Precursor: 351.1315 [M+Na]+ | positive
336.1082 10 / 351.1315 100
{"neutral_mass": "328.1423", "formula": "C18H20N2O4", "groups": "amide, methoxy, benzene ring", "smiles": "COc1ccc(CC(=O)NN=Cc2cccc(OC)c2OC)cc1", "instrument": "Orbitrap ID-X", "collision_energy": "merged NCE 20/30/60"}
